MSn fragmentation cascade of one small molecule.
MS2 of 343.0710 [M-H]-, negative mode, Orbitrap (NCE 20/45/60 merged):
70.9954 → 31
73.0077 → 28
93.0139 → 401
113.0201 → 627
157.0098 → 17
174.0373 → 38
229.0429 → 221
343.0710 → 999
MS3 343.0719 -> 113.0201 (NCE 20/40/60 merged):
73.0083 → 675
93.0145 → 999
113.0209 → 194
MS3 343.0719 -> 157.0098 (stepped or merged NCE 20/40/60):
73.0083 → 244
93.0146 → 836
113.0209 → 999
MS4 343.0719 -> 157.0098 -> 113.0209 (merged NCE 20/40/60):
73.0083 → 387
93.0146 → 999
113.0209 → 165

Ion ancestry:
C18H13F2N2OS- -(C12H10N2OS)-> C6H3F2-
Formula	C18H14F2N2OS
Name	3,5-DIFLUORO-N-{[4-(4-METHYL-1,3-THIAZOL-2-YL)PHENYL]METHYL}BENZAMIDE
Smiles	Cc1csc(-c2ccc(CNC(=O)c3cc(F)cc(F)c3)cc2)n1
